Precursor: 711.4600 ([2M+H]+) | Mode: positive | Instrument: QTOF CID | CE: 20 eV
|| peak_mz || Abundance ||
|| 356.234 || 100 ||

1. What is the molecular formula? C21H29N3O2
2. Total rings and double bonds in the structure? 9
